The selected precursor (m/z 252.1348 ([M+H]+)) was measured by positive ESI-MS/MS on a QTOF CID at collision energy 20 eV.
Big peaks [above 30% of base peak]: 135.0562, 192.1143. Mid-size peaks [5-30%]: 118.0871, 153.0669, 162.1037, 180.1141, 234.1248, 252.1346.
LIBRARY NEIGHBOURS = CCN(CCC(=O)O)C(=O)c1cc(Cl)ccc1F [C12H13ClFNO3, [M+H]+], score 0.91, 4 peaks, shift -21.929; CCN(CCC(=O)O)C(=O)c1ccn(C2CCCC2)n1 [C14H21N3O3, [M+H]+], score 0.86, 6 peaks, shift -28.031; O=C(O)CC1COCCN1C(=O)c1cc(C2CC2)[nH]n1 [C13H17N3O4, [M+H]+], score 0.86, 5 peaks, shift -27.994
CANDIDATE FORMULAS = C12H17N3O3 (+2.1 ppm), C9H18FN3O4 (-2.4 ppm), C10H19F2N3S (+3.0 ppm), C11H22ClNO3 (-5.2 ppm), C12H17F4N (-8.7 ppm); 9 CHNOPSFCl formulas within 10 ppm
FORMULA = C12H17N3O3
PRECURSOR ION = C12H18N3O3+
FRAGMENTS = 234.1248 C12H16N3O2+; 192.1143 C10H14N3O+; 180.1141 C9H14N3O+; 135.0562 C7H7N2O+; 118.0871 C5H12NO2+
NEUTRAL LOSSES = H2O (water) to 234.1248; C2H4O2 (acetic acid) to 192.1143
SMILES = CCN(CCC(=O)O)C(=O)c1cc(C2CC2)[nH]n1
NAME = 3-[1-(5-cyclopropyl-1H-pyrazol-3-yl)-N-ethylformamido]propanoic acid
